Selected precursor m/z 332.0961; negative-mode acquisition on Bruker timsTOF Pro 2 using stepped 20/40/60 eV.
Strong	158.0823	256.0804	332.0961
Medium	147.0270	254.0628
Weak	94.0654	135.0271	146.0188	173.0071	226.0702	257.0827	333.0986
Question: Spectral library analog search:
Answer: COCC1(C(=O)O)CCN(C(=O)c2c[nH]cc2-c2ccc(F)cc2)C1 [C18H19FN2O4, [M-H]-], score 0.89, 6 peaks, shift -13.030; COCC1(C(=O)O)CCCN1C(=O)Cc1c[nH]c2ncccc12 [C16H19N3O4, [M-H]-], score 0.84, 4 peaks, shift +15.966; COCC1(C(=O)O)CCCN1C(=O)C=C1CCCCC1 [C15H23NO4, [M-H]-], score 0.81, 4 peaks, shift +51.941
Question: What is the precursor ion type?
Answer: [M-H]-
Question: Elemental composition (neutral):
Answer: C17H19NO4S
Question: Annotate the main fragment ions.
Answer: 256.0804 C15H14NOS-, 254.0628 C15H12NOS-, 158.0823 C7H12NO3-, 147.0270 C9H7S-, 146.0188 C9H6S-
Question: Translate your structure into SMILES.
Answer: COCC1(C(=O)O)CCN(C(=O)Cc2csc3ccccc23)C1
